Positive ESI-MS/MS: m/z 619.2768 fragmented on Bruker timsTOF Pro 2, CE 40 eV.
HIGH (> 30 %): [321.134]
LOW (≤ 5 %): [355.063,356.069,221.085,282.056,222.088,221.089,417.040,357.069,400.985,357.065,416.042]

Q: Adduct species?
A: [2M+Na]+
Q: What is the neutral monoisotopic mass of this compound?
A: 298.1430
Q: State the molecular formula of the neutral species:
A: C16H18N4O2
Q: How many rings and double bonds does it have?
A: 10
Q: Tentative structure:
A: Cn1cnnc1C1CN(Cc2cc3ccccc3o2)CCO1
Q: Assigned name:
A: 4-[(1-benzofuran-2-yl)methyl]-2-(4-methyl-4H-1,2,4-triazol-3-yl)morpholine
